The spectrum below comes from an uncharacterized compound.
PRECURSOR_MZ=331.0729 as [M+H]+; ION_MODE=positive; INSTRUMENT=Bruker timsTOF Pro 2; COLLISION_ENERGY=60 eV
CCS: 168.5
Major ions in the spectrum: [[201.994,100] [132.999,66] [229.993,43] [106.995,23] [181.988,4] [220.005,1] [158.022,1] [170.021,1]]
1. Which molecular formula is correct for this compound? C14H13F3N2O2S
2. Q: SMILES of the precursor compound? CCOC1CN(C(=O)c2cccc3sc(C(F)(F)F)nc23)C1
